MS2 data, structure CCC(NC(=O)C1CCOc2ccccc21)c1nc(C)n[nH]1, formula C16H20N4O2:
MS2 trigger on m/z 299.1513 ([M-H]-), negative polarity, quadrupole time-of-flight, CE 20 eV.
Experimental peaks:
large (> 30 %) at m/z 139.0992 [C6H11N4-] 299.1517 [C16H19N4O2-].
medium (5–30 %) at m/z 122.0725 [C6H8N3-] 176.0715 [C10H10NO2-].
CCS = 177.0
